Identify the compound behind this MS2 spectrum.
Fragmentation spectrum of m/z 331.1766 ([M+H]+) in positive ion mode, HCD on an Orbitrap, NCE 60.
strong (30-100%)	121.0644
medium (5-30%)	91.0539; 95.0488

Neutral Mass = 330.1692
Precursor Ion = C17H23N4O3+
Fragments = 121.0644 C8H9O+, 95.0488 C6H7O+, 91.0539 C7H7+
Diagnostic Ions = 121.0644 = methoxybenzyl; 91.0539 = benzyl/tropylium
Formula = C17H22N4O3
Rdbe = 9
Groups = methoxy, urea, benzene ring, morpholine, pyrazole
Smiles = COc1ccc(Cn2ccc(NC(=O)N3CCOC(C)C3)n2)cc1
